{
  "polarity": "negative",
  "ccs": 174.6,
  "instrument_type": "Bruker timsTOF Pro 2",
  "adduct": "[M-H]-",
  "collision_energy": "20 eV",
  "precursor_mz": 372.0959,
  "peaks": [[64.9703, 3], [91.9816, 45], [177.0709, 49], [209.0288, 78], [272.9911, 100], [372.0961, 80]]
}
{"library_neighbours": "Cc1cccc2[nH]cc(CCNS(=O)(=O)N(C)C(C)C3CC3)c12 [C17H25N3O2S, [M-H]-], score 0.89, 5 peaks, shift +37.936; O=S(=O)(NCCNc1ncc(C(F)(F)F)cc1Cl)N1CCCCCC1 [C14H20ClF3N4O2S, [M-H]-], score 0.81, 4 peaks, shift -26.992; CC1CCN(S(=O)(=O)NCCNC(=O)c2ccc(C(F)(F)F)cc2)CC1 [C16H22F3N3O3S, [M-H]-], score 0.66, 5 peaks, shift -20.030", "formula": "C16H21ClFN3O2S", "fragments": "272.9911 C10H7ClFN2O2S-; 209.0288 C10H7ClFN2-; 91.9816 CH2NO2S-", "smiles": "O=S(=O)(NCCc1c[nH]c2cc(F)c(Cl)cc12)N1CCCCCC1"}
